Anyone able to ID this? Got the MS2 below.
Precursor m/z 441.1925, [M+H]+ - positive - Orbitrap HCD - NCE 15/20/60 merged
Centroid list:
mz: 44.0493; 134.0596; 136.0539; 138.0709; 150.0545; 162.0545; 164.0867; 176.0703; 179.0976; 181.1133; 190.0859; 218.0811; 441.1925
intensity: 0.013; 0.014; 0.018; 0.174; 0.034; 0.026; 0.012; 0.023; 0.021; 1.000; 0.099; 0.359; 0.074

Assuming [M+H]+, what neutral mass results? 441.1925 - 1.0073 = 440.1852 Da.
Formula: C23H25FN4O4, -1.7 ppm, RDBE 13 (one of 93 candidates at 5 ppm).
Product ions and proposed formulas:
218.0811 C12H12NO3+, loss of C11H14FN3O
190.0859 C11H12NO2+, loss of C12H14FN3O2
181.1133 C10H14FN2+, loss of C13H12N2O4
150.0545 C8H8NO2+, loss of C15H18FN3O2
138.0709 C8H9FN+, loss of C15H17N3O4
Annotated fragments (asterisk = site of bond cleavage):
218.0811 *C1CC(=O)N(c2ccc3c(c2)OCCO3)C1
181.1133 *N1CCN(c2ccc(F)cc2)CC1
150.0545 *N(*)c1ccc2c(c1)OCCO2
So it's O=C(NC1CC(=O)N(c2ccc3c(c2)OCCO3)C1)N1CCN(c2ccc(F)cc2)CC1, which fits C23H25FN4O4.
